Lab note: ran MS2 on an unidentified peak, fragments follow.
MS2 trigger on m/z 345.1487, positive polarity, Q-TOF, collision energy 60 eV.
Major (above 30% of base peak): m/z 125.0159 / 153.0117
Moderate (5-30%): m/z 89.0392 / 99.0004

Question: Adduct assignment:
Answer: [M+H]+
Question: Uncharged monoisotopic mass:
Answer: 344.1404
Question: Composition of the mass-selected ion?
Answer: C18H22ClN4O+
Question: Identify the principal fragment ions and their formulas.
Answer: 153.0117 C8H6ClO+; 125.0159 C7H6Cl+; 89.0392 C7H5+
Question: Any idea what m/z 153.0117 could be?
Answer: C8H6ClO+
Question: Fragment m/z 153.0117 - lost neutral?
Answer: C10H16N4
Question: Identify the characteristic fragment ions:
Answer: 125.0159 = chlorobenzyl
Question: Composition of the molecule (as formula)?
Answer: C18H21ClN4O
Question: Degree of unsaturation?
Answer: 10
Question: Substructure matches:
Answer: amide; secondary amine; benzene ring; piperidine; pyrazole; aryl chloride
Question: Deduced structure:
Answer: N1(C(=O)c2ccc(Cl)c(C)c2)CCC(n2ncc3c2CNC3)CC1
Question: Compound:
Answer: 1-(4-chloro-3-methylbenzoyl)-4-{1H,4H,5H,6H-pyrrolo[3,4-c]pyrazol-1-yl}piperidine
